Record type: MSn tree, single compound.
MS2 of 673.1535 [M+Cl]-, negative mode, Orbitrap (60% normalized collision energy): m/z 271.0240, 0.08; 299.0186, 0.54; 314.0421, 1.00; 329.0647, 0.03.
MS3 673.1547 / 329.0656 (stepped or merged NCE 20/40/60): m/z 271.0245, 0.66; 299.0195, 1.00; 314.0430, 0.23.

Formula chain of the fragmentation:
C29H34ClO16-, minus C12H21ClO9 gives C17H13O7-
FORMULA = C29H34O16
CLASS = Phenylpropanoids and polyketides > Flavonoids
NP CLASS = Shikimates and Phenylpropanoids / Flavonoids
SMILES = COc1cc(O)c2c(=O)c(OC3OC(COC4OC(C)C(O)C(O)C4O)C(O)C(O)C3O)c(-c3ccc(OC)c(O)c3)oc2c1
NAME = Ombuoside
MAIN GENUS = Gynostemma
